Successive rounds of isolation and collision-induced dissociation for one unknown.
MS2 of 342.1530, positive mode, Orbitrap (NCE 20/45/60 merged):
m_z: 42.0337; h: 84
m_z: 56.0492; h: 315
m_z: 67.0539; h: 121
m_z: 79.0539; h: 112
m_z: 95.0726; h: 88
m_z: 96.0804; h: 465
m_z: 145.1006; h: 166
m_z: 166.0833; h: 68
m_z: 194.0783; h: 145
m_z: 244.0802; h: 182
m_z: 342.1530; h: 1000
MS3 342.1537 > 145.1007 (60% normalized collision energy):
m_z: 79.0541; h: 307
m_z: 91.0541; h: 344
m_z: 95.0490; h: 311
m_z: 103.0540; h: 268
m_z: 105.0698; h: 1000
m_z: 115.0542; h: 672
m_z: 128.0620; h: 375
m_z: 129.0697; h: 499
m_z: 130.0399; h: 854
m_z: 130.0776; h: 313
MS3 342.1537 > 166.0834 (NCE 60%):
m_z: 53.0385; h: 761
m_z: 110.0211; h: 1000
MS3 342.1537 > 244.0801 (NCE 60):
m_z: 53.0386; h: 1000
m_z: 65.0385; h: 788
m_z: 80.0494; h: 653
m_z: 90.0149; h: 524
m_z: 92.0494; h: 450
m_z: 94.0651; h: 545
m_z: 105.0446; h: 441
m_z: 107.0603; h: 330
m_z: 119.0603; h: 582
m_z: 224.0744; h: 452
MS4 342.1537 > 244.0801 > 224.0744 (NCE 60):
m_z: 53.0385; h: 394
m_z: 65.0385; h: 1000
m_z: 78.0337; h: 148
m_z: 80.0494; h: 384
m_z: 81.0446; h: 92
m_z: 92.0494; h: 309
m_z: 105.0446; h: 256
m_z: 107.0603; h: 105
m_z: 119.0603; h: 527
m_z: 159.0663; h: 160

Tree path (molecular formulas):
C15H19F3N5O+ -(C6H10O)-> C9H9F3N5+ -(FH)-> C9H8F2N5+
ADDUCT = [M+H]+
FORMULA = C15H18F3N5O
SMILES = Cc1c(N2CCC3(CCO3)CC2)nn2c(C(F)(F)F)nnc2c1C
NAME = 7-[7,8-dimethyl-3-(trifluoromethyl)-[1,2,4]triazolo[4,3-b]pyridazin-6-yl]-1-oxa-7-azaspiro[3.5]nonane
